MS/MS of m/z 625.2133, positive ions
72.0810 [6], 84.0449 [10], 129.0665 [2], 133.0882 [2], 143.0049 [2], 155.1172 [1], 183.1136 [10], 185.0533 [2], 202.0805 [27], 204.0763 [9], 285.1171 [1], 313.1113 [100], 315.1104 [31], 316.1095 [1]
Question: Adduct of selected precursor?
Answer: [2M+H]+
Question: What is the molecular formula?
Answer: C15H18ClFN2O2
Question: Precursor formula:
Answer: C30H37Cl2F2N4O4+
Question: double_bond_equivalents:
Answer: 7
Question: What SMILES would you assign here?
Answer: CC(C)(CNC(=O)C1CCC(=O)N1)c1c(F)cccc1Cl
Question: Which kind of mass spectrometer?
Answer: Bruker timsTOF Pro 2
Question: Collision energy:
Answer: 40 eV
Question: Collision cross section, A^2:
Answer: 235.1
